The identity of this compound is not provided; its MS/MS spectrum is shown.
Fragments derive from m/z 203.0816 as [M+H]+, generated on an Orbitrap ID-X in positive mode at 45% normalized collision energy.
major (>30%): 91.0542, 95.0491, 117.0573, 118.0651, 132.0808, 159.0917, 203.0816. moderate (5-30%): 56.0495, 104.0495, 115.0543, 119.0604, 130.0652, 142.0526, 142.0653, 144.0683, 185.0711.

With [M+H]+ as the ion type, we get M = 203.0816 - 1.0073 = 202.0743.
For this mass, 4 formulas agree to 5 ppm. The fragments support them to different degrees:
C11H10N2O2 +0.5 ppm, 100%
C8H14ClF3 +3.5 ppm, 0%
C6H13F3N2S -4.1 ppm, 2%
C6H11ClN6 +4.7 ppm, 2%
C6H11ClN6 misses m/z 159.0917; C11H10N2O2 gets it as C10H11N2+.
Fragments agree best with C11H10N2O2, which has 8 rings plus double bonds and a +0.5 ppm error.
Explained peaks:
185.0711 C11H9N2O+, loss of water (H2O)
159.0917 C10H11N2+, loss of carbon dioxide (CO2)
144.0683 C9H8N2+, loss of C2H3O2
142.0653 C10H8N+, loss of CH3NO2
142.0526 C9H6N2+, loss of C2H5O2
Suggested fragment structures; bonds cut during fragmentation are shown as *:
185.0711 *C(=O)c1cnn(-c2ccccc2)c1C
159.0917 *c1cnn(-c2ccccc2)c1C
144.0683 *c1cnn(-c2ccccc2)c1*
142.0526 *c1cnn(-c2ccccc2)c1*
What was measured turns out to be Cc1c(C(=O)O)cnn1-c1ccccc1, i.e. C11H10N2O2.
